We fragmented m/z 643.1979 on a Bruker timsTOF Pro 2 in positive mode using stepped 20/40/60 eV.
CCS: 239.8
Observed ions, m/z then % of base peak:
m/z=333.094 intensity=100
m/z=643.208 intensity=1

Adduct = [2M+Na]+
Formula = C14H13F3N4O
Precursor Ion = C28H26F6N8NaO2+
Fragments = 333.094 C14H13F3N4NaO+
Rdbe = 9
